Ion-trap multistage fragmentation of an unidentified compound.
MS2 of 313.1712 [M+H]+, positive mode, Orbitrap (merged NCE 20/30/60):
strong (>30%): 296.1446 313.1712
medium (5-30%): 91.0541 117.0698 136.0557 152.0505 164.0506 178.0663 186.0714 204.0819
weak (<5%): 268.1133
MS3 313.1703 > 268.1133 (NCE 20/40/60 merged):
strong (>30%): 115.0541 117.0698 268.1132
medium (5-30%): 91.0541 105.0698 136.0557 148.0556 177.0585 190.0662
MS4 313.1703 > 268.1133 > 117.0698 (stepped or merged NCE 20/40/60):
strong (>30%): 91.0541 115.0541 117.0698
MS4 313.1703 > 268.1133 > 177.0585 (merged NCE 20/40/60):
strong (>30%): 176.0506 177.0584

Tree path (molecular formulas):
C19H22FN2O+ -(C2H7N)-> C17H15FNO+ -(C8H6FNO)-> C9H9+
C19H22FN2O+ -(C2H7N)-> C17H15FNO+ -(C7H7)-> C10H8FNO+
{"formula": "C19H21FN2O", "smiles": "NC(=O)c1c(F)cccc1N1CCC(Cc2ccccc2)CC1"}
